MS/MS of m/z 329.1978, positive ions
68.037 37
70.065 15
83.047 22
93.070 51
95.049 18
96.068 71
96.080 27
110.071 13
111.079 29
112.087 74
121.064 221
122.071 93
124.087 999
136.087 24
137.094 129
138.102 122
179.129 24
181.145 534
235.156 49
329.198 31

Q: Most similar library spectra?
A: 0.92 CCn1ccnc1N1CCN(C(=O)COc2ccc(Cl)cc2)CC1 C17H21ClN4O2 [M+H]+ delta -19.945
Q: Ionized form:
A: [M+H]+
Q: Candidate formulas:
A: C11H24N10S (-0.3 ppm), C18H24N4O2 (+1.8 ppm), C17H29ClN2O2 (-3.8 ppm); 14 CHNOPSFCl formulas within 5 ppm
Q: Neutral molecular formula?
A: C18H24N4O2
Q: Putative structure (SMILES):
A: CCn1ccnc1N1CCN(C(=O)C(C)Oc2ccccc2)CC1
Q: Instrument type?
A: Orbitrap ID-X
Q: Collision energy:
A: NCE 45%
